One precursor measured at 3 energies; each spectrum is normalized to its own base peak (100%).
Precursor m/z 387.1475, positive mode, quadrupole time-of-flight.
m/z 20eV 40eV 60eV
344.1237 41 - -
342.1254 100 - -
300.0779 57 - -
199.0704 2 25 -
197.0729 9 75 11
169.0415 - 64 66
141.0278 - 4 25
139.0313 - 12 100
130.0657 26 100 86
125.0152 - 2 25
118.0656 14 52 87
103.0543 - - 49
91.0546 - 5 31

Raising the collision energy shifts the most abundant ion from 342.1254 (C20H21ClNO2+) to 139.0313 (C8H8Cl+).
Precursor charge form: [M+H]+. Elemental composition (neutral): C21H23ClN2O3. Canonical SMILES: Cc1cc(OCC(=O)N2c3ccccc3CC2C(N)=O)c(C(C)C)cc1Cl.
